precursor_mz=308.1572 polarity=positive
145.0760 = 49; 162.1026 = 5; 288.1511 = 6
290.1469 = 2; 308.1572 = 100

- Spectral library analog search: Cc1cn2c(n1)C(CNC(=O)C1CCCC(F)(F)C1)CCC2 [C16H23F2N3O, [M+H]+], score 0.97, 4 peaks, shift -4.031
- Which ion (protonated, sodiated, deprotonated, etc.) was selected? [M+H]+
- Candidate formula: C16H19F2N3O
- Structure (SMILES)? C1(C(=O)NCCc2nc3ccccc3[nH]2)CCCC(F)(F)C1
- MS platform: Orbitrap ID-X
- Energy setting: NCE 20
